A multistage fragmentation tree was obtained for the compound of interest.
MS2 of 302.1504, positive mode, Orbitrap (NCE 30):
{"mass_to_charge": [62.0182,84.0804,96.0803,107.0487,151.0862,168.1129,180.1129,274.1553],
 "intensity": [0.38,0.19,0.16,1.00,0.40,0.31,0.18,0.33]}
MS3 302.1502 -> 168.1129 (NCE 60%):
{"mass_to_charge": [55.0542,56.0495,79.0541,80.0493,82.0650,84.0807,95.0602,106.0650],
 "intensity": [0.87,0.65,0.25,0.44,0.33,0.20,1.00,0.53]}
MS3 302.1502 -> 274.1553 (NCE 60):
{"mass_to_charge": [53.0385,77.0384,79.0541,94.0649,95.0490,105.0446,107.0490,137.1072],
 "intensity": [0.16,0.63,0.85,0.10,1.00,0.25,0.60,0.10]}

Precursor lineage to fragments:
C16H20N3O3+ -(C8H6O2)-> C8H14N3O+
C16H20N3O3+ -(CO)-> C15H20N3O2+
So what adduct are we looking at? [M+H]+
Deduce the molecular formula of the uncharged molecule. C16H19N3O3
Inferred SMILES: Nc1cc(C2CCN(C(=O)COc3ccccc3)CC2)no1
Record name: 1-[4-(5-AMINO-1,2-OXAZOL-3-YL)PIPERIDIN-1-YL]-2-PHENOXYETHAN-1-ONE
